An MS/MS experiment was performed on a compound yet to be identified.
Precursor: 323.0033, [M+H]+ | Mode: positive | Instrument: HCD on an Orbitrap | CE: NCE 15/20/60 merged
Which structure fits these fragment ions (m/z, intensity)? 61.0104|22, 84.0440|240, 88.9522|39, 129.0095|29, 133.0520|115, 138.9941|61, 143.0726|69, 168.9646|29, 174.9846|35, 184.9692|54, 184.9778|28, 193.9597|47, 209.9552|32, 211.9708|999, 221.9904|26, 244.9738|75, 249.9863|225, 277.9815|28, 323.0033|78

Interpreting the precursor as [M+H]+ gives M = 323.0033 - 1.0073, i.e. 321.9960 Da.
The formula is C13H11BrN2O3 (+2.2 ppm, RDBE 9).
Formulas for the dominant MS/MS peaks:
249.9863 C11H9BrNO+, loss of C2H3NO2
211.9708 C8H7BrNO+, loss of C5H5NO2
209.9552 C8H5BrNO+, loss of C5H7NO2
193.9597 C8H5BrN+, loss of C5H7NO3
143.0726 C10H9N+, loss of C3H3BrNO3
133.0520 C8H7NO+, loss of C5H5BrNO2
84.0440 C4H6NO+, loss of C9H6BrNO2
Assign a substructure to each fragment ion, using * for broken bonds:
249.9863 *CCC(*)N1Cc2c(Br)cccc2C1=O
211.9708 *N1Cc2c(Br)cccc2C1=O
209.9552 *N1Cc2c(Br)cccc2C1=O
133.0520 *c1cccc2c1CN(*)C2=O
Compound: O=C1NC(=O)CCC1N1Cc2c(Br)cccc2C1=O; Formula: C13H11BrN2O3
